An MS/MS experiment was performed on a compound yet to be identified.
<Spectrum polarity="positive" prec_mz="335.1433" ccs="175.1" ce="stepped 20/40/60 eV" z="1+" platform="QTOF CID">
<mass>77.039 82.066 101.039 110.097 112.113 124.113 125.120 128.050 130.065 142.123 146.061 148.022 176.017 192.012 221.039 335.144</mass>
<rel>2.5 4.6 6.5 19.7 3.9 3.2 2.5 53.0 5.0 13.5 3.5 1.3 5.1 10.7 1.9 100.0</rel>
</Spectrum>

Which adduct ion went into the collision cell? [M+H]+
Neutral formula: C17H22N2O3S
Key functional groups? alcohol; sulfonamide; benzene ring; pyridine; pyrrolidine
Compound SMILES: CC(C)C1(CO)CCN(S(=O)(=O)c2cccc3cccnc23)C1
